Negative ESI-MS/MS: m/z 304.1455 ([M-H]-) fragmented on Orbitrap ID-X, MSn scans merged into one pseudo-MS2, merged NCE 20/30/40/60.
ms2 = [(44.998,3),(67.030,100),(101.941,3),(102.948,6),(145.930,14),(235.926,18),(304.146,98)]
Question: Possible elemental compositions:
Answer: C19H19N3O (-0.1 ppm), C13H24ClF4N (-1.8 ppm), C11H23N5O3S (+2.0 ppm), C16H20FN3O2 (-3.9 ppm); 11 CHNOPSFCl formulas within 5 ppm
Question: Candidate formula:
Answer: C19H19N3O
Question: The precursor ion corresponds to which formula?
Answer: C19H18N3O-
Question: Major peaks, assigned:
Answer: 67.030 C3H3N2-
Question: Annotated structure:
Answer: O=C(NCCCn1ccnc1)c1ccc(-c2ccccc2)cc1
